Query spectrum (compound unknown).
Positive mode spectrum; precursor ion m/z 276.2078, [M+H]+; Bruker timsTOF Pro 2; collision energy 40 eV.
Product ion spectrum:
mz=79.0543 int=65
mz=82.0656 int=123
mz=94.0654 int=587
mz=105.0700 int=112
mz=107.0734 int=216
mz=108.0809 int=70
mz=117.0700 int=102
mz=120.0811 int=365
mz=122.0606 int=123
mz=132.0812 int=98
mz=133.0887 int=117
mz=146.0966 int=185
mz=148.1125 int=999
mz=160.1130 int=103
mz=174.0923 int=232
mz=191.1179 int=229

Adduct [M+H]+ -> M = 276.2078 - 1.0073 = 275.2005 Da
10 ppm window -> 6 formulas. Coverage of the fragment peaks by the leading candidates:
C13H26FN3O2 -1.4 ppm, 3%
C16H25N3O +2.8 ppm, 100%
C14H30NO2P -3.2 ppm, 3%
C9H22FN9 +8.4 ppm, 72%
C13H29N3OS -9.5 ppm, 3%
The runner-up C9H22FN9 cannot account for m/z 174.0923, which C16H25N3O explains as C11H12NO+.
Chosen: C16H25N3O. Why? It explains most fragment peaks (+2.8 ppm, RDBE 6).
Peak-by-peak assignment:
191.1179 C11H15N2O+, loss of C5H11N
174.0923 C11H12NO+, loss of C5H14N2
148.1125 C10H14N+, loss of C6H12N2O
146.0966 C10H12N+, loss of C6H14N2O
120.0811 C8H10N+, loss of C8H16N2O
107.0734 C7H9N+, loss of C9H17N2O
94.0654 C6H8N+, loss of C10H18N2O
Compound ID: 5-[1-(cyclopropylmethyl)piperidin-2-yl]-N,1-dimethyl-1H-pyrrole-2-carboxamide; molecular formula C16H25N3O; SMILES CNC(=O)c1ccc(C2CCCCN2CC2CC2)n1C
